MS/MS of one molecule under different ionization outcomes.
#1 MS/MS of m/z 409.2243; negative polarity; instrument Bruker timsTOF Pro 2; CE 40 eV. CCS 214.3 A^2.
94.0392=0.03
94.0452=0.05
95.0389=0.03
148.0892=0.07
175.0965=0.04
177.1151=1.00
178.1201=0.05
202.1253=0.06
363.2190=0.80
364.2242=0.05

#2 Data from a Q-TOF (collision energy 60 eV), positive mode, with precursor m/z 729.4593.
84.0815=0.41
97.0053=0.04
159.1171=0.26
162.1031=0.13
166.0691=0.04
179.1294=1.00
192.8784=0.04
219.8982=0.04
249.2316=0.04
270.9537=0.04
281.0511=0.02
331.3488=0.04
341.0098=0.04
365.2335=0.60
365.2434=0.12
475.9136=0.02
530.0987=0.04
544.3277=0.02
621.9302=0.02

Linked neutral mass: 364.2261 from 409.2243 as [M+HCOO]-, 364.2260 from 729.4593 as [2M+H]+
1. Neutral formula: C22H28N4O
2. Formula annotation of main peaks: from the [M+HCOO]- precursor, 363.2190 C22H27N4O-, 202.1253 C13H16NO-, 177.1151 C9H13N4-, 148.0892 C8H10N3-
3. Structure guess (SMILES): O=C(C1CCC(c2ccccc2)CC1)N1CCC(Nc2cccnn2)CC1
